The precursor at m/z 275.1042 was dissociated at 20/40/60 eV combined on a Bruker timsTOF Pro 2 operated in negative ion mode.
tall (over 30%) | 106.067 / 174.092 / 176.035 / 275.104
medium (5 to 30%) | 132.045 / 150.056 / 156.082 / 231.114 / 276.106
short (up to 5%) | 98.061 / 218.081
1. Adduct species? [M-H]-
2. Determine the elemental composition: C14H16N2O4
3. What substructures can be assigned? carboxylic acid; amide; benzene ring
4. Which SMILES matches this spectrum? CNC(=O)C1(C(=O)Nc2cc(C(=O)O)ccc2C)CC1
